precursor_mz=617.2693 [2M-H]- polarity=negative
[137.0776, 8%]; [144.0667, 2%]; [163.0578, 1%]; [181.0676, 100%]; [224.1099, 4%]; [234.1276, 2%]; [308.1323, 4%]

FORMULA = C16H20FNO4
PRECURSOR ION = C32H39F2N2O8-
SMILES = CC(Cc1cccc(F)c1)C(=O)N1CCOC(CC(=O)O)C1
NAME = 2-{4-[3-(3-fluorophenyl)-2-methylpropanoyl]morpholin-2-yl}acetic acid
INSTRUMENT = Bruker timsTOF Pro 2
COLLISION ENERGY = 60 eV
CCS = 236.6
